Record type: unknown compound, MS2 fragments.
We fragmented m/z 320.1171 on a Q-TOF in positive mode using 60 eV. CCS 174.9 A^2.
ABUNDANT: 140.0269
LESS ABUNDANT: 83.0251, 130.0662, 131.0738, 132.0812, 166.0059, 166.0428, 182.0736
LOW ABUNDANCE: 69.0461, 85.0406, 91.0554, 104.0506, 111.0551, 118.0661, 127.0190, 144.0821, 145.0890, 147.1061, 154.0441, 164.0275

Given [M+H]+, one obtains M = 320.1171 - 1.0073 = 319.1098 Da.
Formula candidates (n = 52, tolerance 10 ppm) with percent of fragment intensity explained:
C14H17N5O2S -1.5 ppm, 100%
C16H18ClN3O2 +3.4 ppm, 100%
C15H18N3O3P +3.9 ppm, 100%
C14H14FN5O3 +5.5 ppm, 100%
Tied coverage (C16H18ClN3O2 / C14H17N5O2S). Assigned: C16H18ClN3O2 | +3.4 ppm | RDBE 9
How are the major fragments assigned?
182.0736 C10H13ClN+, loss of C6H6N2O2
166.0428 C9H9ClN+, loss of C7H10N2O2
140.0269 C7H7ClN+, loss of C9H12N2O2
131.0738 C9H9N+, loss of C7H10ClN2O2
130.0662 C9H8N+, loss of C7H11ClN2O2
Possible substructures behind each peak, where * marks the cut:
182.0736 *N1CC(C)(C)c2c(Cl)cccc21
The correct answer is 1-(4-chloro-3,3-dimethyl-2,3-dihydro-1H-indol-1-yl)-3-(3-methyl-1,2,4-oxadiazol-5-yl)propan-1-one, C16H18ClN3O2, SMILES Cc1noc(CCC(=O)N2CC(C)(C)c3c(Cl)cccc32)n1.
